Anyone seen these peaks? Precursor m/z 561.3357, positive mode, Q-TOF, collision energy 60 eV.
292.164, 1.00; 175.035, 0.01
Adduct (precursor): [2M+Na]+. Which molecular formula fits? C13H23N3O3. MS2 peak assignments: 292.164 C13H23N3NaO3+.
